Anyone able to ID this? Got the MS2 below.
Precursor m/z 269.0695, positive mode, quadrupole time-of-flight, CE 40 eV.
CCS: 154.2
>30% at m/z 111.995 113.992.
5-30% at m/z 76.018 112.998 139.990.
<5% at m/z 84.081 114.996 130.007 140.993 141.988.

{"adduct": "[M+H]+", "neutral_mass": "268.0615", "fragments": "139.990 C6H3ClNO+, 111.995 C5H3ClN+, 76.018 C5H2N+", "formula": "C12H13ClN2O3", "rdbe": "7", "groups": "carboxylic acid, amide, pyridine, piperidine, aryl chloride", "smiles": "O=C(O)C1CCCN(C(=O)c2ccc(Cl)cn2)C1"}
